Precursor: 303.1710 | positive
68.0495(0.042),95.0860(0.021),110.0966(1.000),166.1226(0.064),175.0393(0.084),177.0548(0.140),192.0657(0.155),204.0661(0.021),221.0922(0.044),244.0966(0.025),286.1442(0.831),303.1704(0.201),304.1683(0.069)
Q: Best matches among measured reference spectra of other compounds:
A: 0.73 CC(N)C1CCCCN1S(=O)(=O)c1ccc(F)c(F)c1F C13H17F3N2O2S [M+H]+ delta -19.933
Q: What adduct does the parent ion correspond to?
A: [M+H]+
Q: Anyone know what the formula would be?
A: C17H22N2O3
Q: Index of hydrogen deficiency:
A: 8
Q: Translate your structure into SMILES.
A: CC1(C)C2CN(C(=O)CCOc3cccc(C(N)=O)c3)CC21
Q: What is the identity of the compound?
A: 3-(3-{6,6-dimethyl-3-azabicyclo[3.1.0]hexan-3-yl}-3-oxopropoxy)benzamide
Q: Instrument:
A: Bruker timsTOF Pro 2
Q: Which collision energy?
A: 20 eV
Q: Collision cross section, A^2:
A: 165.4
